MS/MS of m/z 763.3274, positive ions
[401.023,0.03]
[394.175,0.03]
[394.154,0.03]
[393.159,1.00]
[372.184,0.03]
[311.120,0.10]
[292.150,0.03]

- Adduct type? [2M+Na]+
- What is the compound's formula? C21H23FN2O3
- Structural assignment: CC(C)OCc1cccc(CNC(=O)C2CC(=O)Nc3cc(F)ccc32)c1
- Name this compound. 7-fluoro-2-oxo-N-({3-[(propan-2-yloxy)methyl]phenyl}methyl)-1,2,3,4-tetrahydroquinoline-4-carboxamide
- Instrument: Bruker timsTOF Pro 2
- Which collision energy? 20/40/60 eV combined
- CCS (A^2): 256.5
